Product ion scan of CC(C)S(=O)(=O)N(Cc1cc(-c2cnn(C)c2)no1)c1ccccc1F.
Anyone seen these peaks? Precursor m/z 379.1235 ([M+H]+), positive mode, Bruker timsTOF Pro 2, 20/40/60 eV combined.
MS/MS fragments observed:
[107.061,15] [108.056,82] [109.043,21] [120.056,4] [122.041,21] [122.071,6] [123.048,14] [124.056,37] [148.051,7] [149.058,11] [150.066,31] [162.066,12] [253.108,17] [271.099,37] [272.107,100] [379.124,65]
